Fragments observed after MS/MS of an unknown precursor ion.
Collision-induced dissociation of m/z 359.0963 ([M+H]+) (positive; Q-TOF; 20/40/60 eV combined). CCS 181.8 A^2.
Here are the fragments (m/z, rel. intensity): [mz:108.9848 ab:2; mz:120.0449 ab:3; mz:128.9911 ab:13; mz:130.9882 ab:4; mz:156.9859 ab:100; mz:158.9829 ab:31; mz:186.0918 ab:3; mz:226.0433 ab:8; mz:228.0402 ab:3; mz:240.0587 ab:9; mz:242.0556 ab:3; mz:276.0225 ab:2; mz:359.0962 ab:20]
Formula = C19H16ClFN2O2
Smiles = O=C(c1ccc(Cl)cc1F)N1CCCCC1c1nc2ccccc2o1
